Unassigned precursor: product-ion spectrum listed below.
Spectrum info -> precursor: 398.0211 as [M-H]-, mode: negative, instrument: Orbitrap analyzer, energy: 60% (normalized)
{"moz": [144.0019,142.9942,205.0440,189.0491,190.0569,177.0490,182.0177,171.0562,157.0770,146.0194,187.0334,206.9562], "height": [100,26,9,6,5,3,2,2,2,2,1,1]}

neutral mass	399.0278
precursor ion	C16H14ClFN3O2S2-
fragments	190.0569 C10H10N2S-, 189.0491 C10H9N2S-, 144.0019 C6H4ClFN-
formula	C16H15ClFN3O2S2
rdbe	10
groups	aniline nitrogen; sulfonamide; benzene ring; thiophene; pyrazole; aryl fluoride; aryl chloride
smiles	Cc1cc(-c2c(C)sc(C)c2S(=O)(=O)Nc2ccc(F)c(Cl)c2)n[nH]1
